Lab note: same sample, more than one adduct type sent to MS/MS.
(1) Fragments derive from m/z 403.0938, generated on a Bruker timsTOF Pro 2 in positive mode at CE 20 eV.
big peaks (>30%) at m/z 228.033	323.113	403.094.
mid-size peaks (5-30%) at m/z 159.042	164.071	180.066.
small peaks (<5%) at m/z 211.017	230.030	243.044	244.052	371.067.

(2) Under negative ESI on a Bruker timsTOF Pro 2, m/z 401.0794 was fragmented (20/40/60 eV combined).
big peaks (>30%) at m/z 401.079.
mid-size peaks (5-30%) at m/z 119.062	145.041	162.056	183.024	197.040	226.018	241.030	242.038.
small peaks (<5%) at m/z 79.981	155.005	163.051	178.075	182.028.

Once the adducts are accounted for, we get 402.0865 from 403.0938 as [M+H]+, 402.0867 from 401.0794 as [M-H]-.
formula	C17H17F3N2O4S
fragments	from the [M-H]- precursor, 226.018 C9H8NO4S-; 183.024 C7H7N2O2S-; 182.028 C8H8NO2S-; 162.056 C9H8NO2-; 79.981 H2NO2S-
smiles	c1(C(F)(F)F)ccccc1CN(C)c1ccc(S(N)(=O)=O)cc1C(=O)OC
name	methyl 2-[methyl({[2-(trifluoromethyl)phenyl]methyl})amino]-5-sulfamoylbenzoate
